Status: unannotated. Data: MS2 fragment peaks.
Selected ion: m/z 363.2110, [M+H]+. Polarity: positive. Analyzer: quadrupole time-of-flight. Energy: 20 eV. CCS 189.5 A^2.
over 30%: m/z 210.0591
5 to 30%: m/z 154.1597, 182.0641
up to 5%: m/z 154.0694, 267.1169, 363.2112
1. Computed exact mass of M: 362.2028
2. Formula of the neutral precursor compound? C20H30N2O2S
3. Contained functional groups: amide, thiazole
4. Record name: N-cyclopropyl-N-(4-methylcyclohexyl)-2-{2-oxo-2H,3H,4H,5H,6H,7H,8H-cyclohepta[d][1,3]thiazol-3-yl}acetamide
5. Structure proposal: CC1CCC(N(C(=O)Cn2c3c(sc2=O)CCCCC3)C2CC2)CC1
